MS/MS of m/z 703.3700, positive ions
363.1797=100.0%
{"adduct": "[2M+Na]+", "neutral_mass": "340.1899", "formula": "C19H24N4O2", "precursor_ion": "C38H48N8NaO4+", "fragments": "363.1797 C19H24N4NaO2+", "instrument": "Bruker timsTOF Pro 2", "collision_energy": "20/40/60 eV combined", "ccs": "274.9"}
